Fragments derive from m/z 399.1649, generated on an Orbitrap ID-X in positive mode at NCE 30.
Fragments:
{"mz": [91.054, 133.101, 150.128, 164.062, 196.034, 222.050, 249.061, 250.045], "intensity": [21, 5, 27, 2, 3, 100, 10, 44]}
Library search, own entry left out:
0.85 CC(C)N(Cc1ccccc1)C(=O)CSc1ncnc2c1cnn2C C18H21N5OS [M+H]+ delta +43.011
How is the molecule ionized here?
[M+H]+
Formula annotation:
C21H23FN4OS
Best-matching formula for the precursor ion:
C21H24FN4OS+
Enter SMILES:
CC(CCc1ccccc1)NC(=O)C(C)Sc1n[nH]c(-c2ccccc2F)n1
